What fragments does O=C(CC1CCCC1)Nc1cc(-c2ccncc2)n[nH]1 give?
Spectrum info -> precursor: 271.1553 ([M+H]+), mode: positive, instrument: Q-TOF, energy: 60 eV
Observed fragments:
tall: [79.042 [C5H5N+]	104.050	106.065 [C7H8N+]	116.050	117.058	131.061	132.068]
medium: [77.038 [C6H5+]	89.039	160.075	211.099 [C12H11N4+]]
Collision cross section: 174.2
